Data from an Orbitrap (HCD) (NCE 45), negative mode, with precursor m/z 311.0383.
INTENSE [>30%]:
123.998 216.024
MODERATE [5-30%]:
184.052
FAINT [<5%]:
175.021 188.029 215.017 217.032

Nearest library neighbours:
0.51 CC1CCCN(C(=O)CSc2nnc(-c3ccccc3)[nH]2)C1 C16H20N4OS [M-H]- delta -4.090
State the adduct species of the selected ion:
[M-H]-
MONOISOTOPIC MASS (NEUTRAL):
312.0456
Possible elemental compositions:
C17H12O4S (-0.2 ppm), C10H4N10O3 (-3.9 ppm), C8H3F3N10O (+4.0 ppm), C10H15ClFN2O4P (+4.4 ppm); 46 CHNOPSFCl formulas within 5 ppm
What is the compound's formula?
C17H12O4S
Substructures:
ester; phenol; benzene ring; furan
Give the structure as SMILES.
O=C(Oc1ccc(Sc2ccc(O)cc2)cc1)c1ccco1
Identify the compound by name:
4-[(4-hydroxyphenyl)sulfanyl]phenyl 2-furoate
